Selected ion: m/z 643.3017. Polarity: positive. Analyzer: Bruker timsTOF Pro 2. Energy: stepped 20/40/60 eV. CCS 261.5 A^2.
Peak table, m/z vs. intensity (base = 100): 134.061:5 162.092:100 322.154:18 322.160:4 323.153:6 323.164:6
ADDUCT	[2M+H]+
FORMULA	C19H19N3O2
SMILES	O=C(NC1CCCOC1c1ccncc1)c1cc2ccccn2c1
